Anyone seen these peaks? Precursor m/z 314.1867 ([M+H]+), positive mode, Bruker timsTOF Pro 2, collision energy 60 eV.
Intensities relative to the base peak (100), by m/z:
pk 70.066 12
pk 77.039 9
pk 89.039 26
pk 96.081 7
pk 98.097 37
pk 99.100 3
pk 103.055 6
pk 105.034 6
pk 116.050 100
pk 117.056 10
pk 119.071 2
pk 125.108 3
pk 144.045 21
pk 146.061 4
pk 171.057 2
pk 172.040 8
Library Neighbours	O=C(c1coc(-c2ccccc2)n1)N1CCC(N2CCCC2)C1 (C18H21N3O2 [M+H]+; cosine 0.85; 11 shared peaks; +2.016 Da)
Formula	C18H23N3O2
Smiles	CCN1CCC(N(CC)C(=O)c2coc(-c3ccccc3)n2)C1
